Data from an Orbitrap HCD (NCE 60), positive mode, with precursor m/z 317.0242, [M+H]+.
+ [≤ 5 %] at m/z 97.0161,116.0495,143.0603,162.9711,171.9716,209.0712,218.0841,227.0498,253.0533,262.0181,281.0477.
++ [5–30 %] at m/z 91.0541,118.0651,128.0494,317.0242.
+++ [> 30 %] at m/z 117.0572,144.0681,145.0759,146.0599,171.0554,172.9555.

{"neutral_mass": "316.0170", "precursor_ion": "C16H11Cl2N2O+", "fragments": "172.9555 C7H3Cl2O+, 171.0554 C10H7N2O+, 144.0681 C9H8N2+", "formula": "C16H10Cl2N2O", "rdbe": "12", "groups": "amide; benzene ring; pyridine; aryl chloride", "smiles": "c1cc(C(=O)Nc2cnc3ccccc3c2)cc(Cl)c1Cl"}
